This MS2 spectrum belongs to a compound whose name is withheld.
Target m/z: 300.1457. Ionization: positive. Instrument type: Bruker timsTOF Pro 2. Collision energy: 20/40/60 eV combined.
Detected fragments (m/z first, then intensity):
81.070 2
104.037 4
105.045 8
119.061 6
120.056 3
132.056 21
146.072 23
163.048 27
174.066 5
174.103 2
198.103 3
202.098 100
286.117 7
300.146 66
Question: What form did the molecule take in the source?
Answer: [M+H]+
Question: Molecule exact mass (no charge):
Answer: 299.1382
Question: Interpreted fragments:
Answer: 202.098 C11H12N3O+; 146.072 C8H8N3+; 132.056 C7H6N3+; 119.061 C7H7N2+; 105.045 C6H5N2+
Question: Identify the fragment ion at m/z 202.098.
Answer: C11H12N3O+
Question: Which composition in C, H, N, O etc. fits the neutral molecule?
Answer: C15H17N5O2
Question: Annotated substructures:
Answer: alcohol; nitrile; pyridine; piperidine
Question: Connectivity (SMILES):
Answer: c1(N2CCCC(O)(Cc3nc(C)no3)C2)ccnc(C#N)c1
Question: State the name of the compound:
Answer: 4-{3-hydroxy-3-[(3-methyl-1,2,4-oxadiazol-5-yl)methyl]piperidin-1-yl}pyridine-2-carbonitrile
